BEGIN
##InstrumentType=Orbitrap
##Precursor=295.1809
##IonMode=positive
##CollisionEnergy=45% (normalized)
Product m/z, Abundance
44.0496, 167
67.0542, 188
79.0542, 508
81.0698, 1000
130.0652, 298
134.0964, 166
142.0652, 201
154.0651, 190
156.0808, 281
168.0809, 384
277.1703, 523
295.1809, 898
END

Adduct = [M+H]+
Formula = C19H22N2O
Np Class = Alkaloids; Tryptophan alkaloids
Smiles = C=CC1CN2CCC1CC2C(O)c1ccnc2ccccc12
Main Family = Rubiaceae
